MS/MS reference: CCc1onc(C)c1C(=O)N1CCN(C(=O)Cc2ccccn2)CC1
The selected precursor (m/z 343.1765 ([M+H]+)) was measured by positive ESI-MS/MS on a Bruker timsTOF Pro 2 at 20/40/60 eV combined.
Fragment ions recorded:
- abundant [> 30 %]: 92.0503 [C6H6N+]; 120.0453 [C7H6NO+]; 138.0559 [C7H8NO2+]; 343.1770 [C18H23N4O3+]
- less abundant [5–30 %]: 82.0292 [C4H4NO+]; 224.1391 [C11H18N3O2+]
- low abundance [≤ 5 %]: 65.0392
CCS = 179.2
